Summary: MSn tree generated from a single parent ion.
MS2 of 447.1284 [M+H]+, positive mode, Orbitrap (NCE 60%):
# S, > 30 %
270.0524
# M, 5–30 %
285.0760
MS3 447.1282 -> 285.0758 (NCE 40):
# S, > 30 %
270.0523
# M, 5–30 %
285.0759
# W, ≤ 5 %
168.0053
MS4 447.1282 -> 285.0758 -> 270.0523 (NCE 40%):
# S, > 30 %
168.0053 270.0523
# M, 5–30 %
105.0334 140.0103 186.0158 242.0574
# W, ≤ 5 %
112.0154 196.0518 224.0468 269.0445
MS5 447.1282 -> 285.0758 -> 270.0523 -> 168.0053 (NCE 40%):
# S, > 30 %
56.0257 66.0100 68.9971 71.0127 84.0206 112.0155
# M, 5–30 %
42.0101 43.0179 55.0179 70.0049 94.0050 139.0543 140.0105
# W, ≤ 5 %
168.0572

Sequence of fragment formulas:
C22H23O10+ -(C6H10O5)-> C16H13O5+ -(CH3)-> C15H10O5+
{"formula": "C22H22O10", "smiles": "COc1c(OC2OC(CO)C(O)C(O)C2O)cc2oc(-c3ccccc3)cc(=O)c2c1O", "name": "Oroxylin 7-O-glucoside"}
